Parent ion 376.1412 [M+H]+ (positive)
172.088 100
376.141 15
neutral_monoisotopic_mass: 375.1331
Possible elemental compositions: C10H26N5O6PS (-0.6 ppm), C20H17N5O3 (+2.1 ppm), C13H22N5O6P (+8.4 ppm), C11H24F2N5O3PS (+9.0 ppm); 96 CHNOPSFCl formulas within 10 ppm
What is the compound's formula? C20H17N5O3
Report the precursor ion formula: C20H18N5O3+
Fragment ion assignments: 172.088 C10H10N3+
Which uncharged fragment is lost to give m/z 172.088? C10H8N2O3
In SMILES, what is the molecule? CC(NC(=O)c1ccc2c(c1)C(=O)N(C)C2=O)c1ccc(-n2cncn2)cc1
Annotated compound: 2-methyl-1,3-dioxo-N-{1-[4-(1H-1,2,4-triazol-1-yl)phenyl]ethyl}-2,3-dihydro-1H-isoindole-5-carboxamide
Instrument: Bruker timsTOF Pro 2
Which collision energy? 20 eV
CCS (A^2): 200.8
